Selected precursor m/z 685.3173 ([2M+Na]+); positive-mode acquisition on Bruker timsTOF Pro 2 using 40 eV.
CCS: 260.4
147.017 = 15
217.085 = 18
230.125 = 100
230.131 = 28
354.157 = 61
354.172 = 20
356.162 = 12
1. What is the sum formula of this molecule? C16H21N5O3
2. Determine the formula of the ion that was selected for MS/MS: C32H42N10NaO6+
3. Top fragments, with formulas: 147.017 C5H4N2NaO2+
4. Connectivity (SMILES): N1(C(=O)Nc2cc(C)on2)CCC(Oc2cccnc2N(C)C)C1
